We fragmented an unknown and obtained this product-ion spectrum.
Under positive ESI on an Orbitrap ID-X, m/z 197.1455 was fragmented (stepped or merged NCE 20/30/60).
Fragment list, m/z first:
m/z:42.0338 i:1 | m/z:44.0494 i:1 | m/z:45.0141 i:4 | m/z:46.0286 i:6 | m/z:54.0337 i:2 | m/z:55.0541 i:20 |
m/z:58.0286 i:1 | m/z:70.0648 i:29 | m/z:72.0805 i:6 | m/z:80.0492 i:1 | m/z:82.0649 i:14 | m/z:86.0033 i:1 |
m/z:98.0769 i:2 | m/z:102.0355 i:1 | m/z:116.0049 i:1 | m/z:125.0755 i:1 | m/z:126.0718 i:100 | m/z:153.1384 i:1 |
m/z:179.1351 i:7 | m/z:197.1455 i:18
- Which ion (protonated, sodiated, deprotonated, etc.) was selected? [M+H-H2O]+
- Identify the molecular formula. C9H19BN2O3
- Translate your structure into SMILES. C1CC(B(O)O)N(C(=O)C(N)C(C)C)C1
- Name: Talabostat
